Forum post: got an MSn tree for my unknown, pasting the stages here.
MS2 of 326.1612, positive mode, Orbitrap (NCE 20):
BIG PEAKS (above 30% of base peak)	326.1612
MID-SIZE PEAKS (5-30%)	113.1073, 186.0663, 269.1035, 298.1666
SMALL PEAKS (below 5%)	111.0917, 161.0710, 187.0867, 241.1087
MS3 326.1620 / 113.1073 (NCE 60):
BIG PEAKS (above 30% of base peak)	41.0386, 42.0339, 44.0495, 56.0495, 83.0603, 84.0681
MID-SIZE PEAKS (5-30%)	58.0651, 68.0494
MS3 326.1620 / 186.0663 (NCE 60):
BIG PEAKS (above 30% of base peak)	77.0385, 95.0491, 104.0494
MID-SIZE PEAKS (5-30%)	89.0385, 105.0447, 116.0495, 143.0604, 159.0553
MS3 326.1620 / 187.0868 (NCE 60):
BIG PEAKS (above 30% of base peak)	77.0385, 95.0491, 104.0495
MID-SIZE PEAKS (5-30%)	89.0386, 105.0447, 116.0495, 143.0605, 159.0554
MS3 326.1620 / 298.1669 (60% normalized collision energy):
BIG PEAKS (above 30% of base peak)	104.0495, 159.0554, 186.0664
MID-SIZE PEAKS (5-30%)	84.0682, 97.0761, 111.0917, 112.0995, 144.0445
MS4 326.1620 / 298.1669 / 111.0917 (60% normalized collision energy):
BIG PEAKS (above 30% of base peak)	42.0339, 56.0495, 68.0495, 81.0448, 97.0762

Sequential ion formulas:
C17H20N5O2+, minus C11H7N3O2 gives C6H13N2+
C17H20N5O2+, minus C7H12N2O gives C10H8N3O+
C17H20N5O2+, minus C6H9N3O gives C11H11N2O+
C17H20N5O2+, minus CO gives C16H20N5O+, minus C10H9N3O gives C6H11N2+
adduct: [M+H]+
formula: C17H19N5O2
smiles: Cc1ccc(-n2cnnc2)c(C(=O)N2CCN(C3CC3)C(=O)C2)c1
